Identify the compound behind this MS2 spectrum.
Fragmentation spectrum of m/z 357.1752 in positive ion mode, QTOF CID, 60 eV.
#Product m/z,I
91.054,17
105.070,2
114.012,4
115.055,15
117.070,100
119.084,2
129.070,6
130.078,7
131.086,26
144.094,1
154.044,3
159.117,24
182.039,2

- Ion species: [M+H]+
- Which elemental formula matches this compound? C19H24N4OS
- Structure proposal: CC(NC(=O)CSc1nncn1C1CC1)c1ccc2c(c1)CCCC2
